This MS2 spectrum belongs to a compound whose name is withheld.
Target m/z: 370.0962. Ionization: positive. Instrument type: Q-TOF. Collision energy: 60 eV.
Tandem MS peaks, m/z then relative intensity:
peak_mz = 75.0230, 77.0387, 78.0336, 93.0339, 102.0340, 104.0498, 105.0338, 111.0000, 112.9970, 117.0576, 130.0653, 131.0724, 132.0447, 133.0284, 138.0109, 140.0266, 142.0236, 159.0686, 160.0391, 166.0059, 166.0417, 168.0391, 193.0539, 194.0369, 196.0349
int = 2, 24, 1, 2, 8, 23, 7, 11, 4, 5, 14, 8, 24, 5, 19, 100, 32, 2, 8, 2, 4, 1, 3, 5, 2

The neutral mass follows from [M+H]+ as 370.0962 - 1.0073 = 369.0889 Da.
formula_candidates=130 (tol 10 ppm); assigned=C19H16ClN3O3; error=+2.5 ppm; rdbe=13
What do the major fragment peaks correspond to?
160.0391 C9H6NO2+, loss of C10H11ClN2O
140.0266 C7H7ClN+, loss of C12H10N2O3
138.0109 C7H5ClN+, loss of C12H12N2O3
132.0447 C8H6NO+, loss of C11H11ClN2O2
130.0653 C9H8N+, loss of C10H9ClN2O3
111.0000 C6H4Cl+, loss of C13H13N3O3
104.0498 C7H6N+, loss of C12H11ClN2O3
102.0340 C7H4N+, loss of C12H13ClN2O3
77.0387 C6H5+, loss of C13H12ClN3O3; phenyl
Portions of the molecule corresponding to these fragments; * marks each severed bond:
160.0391 *C(=O)Cc1noc2ccccc12
140.0266 *CN(*)c1ccc(Cl)cc1
138.0109 *CN(*)c1ccc(Cl)cc1
132.0447 *Cc1noc2ccccc12
Formula C19H16ClN3O3 - structure O=C(Cc1noc2ccccc12)NC1CCN(c2ccc(Cl)cc2)C1=O.
